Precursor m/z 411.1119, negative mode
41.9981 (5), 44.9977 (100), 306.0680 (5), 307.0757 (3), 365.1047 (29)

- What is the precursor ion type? [M+HCOO]-
- Possible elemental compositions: C21H19ClN2O2 (+0.5 ppm), C13H23ClN4O4S (+2.3 ppm), C12H23N4O5PS (+2.8 ppm), C13H22F4O5S (+3.5 ppm); 60 CHNOPSFCl formulas within 5 ppm
- Proposed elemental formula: C21H19ClN2O2
- Formula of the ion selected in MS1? C22H20ClN2O4-
- Total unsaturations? 13
- Which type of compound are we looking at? Benzene and substituted derivatives / Diphenylmethanes
- Functional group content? methoxy; urea; benzene ring; aryl chloride
- Canonical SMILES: COc1ccc(Cc2ccc(NC(N)=O)cc2)cc1-c1cccc(Cl)c1
- MS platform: Orbitrap ID-X
- Collision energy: merged NCE 15/20/60
